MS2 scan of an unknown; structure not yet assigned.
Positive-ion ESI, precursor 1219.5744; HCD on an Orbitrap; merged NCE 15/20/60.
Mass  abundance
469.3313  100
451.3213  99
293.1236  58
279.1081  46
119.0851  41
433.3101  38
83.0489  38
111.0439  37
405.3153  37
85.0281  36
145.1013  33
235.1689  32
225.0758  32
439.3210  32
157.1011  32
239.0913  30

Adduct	[M+H-H2O]+
Formula	C58H92O28
Groups	carboxylic acid, ester, alcohol, glycoside
Name	Butyroside C
Smiles	CC1OC(OC2C(O)COC(OC3C(C)OC(OC4C(OC(=O)C56CCC(C)(C)CC5C5=CCC7C8(C)CC(O)C(OC9OC(C(=O)O)C(O)C(O)C9O)C(C)(CO)C8C(O)CC7(C)C5(C)CC6)OCC(O)C4O)C(O)C3O)C2O)C(O)C(O)C1O
Reported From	Mimusops laurifolia, Mimusops elengi
